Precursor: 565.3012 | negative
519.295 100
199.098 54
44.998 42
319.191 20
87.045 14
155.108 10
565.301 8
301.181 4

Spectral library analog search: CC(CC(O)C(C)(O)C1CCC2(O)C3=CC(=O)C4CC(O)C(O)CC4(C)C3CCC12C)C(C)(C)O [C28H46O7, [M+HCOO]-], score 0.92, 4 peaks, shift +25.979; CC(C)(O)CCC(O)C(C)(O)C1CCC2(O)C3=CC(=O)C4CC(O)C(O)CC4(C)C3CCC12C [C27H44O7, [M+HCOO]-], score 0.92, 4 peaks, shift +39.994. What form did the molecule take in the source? [M+HCOO]-. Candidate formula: C29H44O8. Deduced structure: CC1OC(=O)C(C)C1CC(O)C(C)(O)C1CCC2(O)C3=CC(=O)C4CC(O)C(O)CC4(C)C3CCC12C. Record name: Cyasterone. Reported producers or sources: Ajuga reptans, Ajuga turkestanica, Cyathula officinalis and others. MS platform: Orbitrap ID-X. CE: NCE 30.
